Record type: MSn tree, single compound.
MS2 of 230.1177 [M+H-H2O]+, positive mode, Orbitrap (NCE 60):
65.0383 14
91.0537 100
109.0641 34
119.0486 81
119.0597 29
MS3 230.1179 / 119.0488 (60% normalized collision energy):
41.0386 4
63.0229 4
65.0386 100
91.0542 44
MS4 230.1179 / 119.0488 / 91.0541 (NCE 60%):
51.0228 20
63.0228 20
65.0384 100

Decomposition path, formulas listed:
C14H16NO2+, minus C6H9NO gives C8H7O+, minus CO gives C7H7+
1. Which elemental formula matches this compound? C14H17NO3
2. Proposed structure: C1(C(=O)O)CCCN(C(=O)c2ccc(C)cc2)C1
